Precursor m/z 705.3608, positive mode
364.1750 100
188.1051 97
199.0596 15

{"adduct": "[2M+Na]+", "neutral_mass": "341.1852", "formula": "C18H23N5O2", "fragments": "364.1750 C18H23N5NaO2+, 199.0596 C8H8N4NaO+, 188.1051 C10H15NNaO+", "name": "3-[4-cyano-1-(propan-2-yl)-1H-pyrazol-3-yl]-1-(2-hydroxyethyl)-1-[(4-methylphenyl)methyl]urea", "smiles": "Cc1ccc(CN(CCO)C(=O)Nc2nn(C(C)C)cc2C#N)cc1", "instrument": "Bruker timsTOF Pro 2", "collision_energy": "60 eV", "ccs": "276.7"}
